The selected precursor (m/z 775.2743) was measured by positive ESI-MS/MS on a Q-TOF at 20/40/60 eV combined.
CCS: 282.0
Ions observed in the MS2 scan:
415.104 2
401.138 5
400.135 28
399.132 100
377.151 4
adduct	[2M+Na]+
formula	C22H20N2O4
fragments	399.132 C22H20N2NaO4+
smiles	c1ccc(NC(=O)c2ccco2)cc1C(=O)NC1CCOc2c(C)cccc21
